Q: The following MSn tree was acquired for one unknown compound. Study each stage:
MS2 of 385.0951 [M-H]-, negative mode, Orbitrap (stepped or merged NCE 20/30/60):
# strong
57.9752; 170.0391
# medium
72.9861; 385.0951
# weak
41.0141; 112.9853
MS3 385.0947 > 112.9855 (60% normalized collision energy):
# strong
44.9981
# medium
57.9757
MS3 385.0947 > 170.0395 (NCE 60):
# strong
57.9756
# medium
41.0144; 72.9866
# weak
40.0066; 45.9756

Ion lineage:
C16H16F3N4O2S- -(C10H8F3NO)-> C6H8N3OS-
Q: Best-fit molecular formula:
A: C16H17F3N4O2S
Q: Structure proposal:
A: CC(NC(=O)Nc1nnc(C2CCCO2)s1)c1cccc(C(F)(F)F)c1
Q: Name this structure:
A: 3-[5-(oxolan-2-yl)-1,3,4-thiadiazol-2-yl]-1-{1-[3-(trifluoromethyl)phenyl]ethyl}urea
